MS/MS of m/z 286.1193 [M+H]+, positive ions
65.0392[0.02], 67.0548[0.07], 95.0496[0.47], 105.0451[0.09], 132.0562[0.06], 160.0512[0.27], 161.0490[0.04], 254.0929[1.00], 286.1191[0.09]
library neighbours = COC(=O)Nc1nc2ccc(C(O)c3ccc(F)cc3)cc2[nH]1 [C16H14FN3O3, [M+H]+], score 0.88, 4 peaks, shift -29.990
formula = C15H15N3O3
smiles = COC(=O)c1cccc2[nH]c(NC(=O)C3=CCCC3)nc12
instrument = Bruker timsTOF Pro 2
collision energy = stepped 20/40/60 eV
ccs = 167.7
